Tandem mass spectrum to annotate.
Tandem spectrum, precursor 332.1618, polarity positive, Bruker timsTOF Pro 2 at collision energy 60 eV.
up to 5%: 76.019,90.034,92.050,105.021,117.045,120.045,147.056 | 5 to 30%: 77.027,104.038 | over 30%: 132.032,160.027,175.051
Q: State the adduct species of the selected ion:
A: [M+H]+
Q: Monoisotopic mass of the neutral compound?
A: 331.1532
Q: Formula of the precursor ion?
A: C17H22N3O4+
Q: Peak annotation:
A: 175.051 C9H7N2O2+, 160.027 C8H4N2O2+, 132.032 C7H4N2O+, 120.045 C7H6NO+, 104.038 C6H4N2+, 92.050 C6H6N+, 77.027 C5H3N+
Q: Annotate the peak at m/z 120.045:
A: C7H6NO+
Q: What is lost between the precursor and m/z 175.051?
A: C8H15NO2
Q: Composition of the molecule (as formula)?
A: C17H21N3O4
Q: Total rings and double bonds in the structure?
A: 9
Q: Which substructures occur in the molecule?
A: ester; amide; methoxy; pyridine; piperidine; pyrazole
Q: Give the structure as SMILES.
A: CCOC(=O)C1CCCN(C(=O)c2cnn3cccc(OC)c23)C1
Q: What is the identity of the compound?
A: ethyl (3R)-1-{4-methoxypyrazolo[1,5-a]pyridine-3-carbonyl}piperidine-3-carboxylate
